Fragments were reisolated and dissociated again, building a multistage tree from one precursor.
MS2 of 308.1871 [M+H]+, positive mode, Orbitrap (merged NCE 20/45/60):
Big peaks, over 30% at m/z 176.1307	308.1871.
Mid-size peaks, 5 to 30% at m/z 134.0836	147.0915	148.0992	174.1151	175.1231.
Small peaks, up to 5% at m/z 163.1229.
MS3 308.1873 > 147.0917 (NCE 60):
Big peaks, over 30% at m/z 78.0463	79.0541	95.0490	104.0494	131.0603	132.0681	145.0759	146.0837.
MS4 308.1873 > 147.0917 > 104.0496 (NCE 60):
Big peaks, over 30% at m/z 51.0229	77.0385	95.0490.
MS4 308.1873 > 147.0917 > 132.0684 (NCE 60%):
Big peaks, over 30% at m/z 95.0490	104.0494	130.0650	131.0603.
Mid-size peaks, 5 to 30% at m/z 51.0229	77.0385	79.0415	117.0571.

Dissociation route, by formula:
C18H22N5+ -(C9H11N3)-> C9H11N2+ -(C2H5N)-> C7H6N+
C18H22N5+ -(C9H11N3)-> C9H11N2+ -(CH3)-> C8H8N2+
formula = C18H21N5
name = 3-methyl-6-({[2-methyl-6-(pyrrolidin-1-yl)pyridin-4-yl]methyl}amino)pyridine-2-carbonitrile
smiles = Cc1cc(CNc2ccc(C)c(C#N)n2)cc(N2CCCC2)n1
